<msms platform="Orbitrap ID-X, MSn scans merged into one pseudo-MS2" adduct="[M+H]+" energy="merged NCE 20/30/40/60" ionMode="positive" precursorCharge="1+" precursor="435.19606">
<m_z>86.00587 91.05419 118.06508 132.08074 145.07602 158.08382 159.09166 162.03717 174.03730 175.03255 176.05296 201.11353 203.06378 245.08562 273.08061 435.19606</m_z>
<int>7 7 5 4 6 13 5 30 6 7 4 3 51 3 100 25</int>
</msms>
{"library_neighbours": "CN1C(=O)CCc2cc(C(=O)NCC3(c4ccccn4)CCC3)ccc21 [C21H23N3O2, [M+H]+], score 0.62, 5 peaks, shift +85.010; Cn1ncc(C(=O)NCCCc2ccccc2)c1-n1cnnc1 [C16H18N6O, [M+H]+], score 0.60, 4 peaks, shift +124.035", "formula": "C23H26N6OS", "fragments": "273.08061 C13H13N4OS+, 203.06378 C11H11N2S+, 158.08382 C10H10N2+, 91.05419 C7H7+, 86.00587 C3H4NS+", "smiles": "Cc1ccc(N2CCn3c(SCC(=O)N4CCN(c5ccccc5)CC4)nnc32)cc1"}
